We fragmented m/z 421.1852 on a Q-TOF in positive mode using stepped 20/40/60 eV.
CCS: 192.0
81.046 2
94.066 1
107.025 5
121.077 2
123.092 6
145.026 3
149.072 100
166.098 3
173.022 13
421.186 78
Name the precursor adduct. [M+H]+. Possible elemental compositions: C21H23F3N4O2 (+1.5 ppm), C23H32O3S2 (-3.2 ppm), C14H20F4N10O (+5.1 ppm), C19H31ClFN2O3P (+8.2 ppm); 151 CHNOPSFCl formulas within 10 ppm. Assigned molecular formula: C21H23F3N4O2. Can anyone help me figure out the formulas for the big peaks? 173.022 C8H4F3O+; 145.026 C7H4F3+. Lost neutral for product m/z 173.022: C13H20N4O. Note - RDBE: 11. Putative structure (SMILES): O=C(NC1CCN(C(=O)c2ccccc2C(F)(F)F)CC1)c1cnc2n1CCCC2.
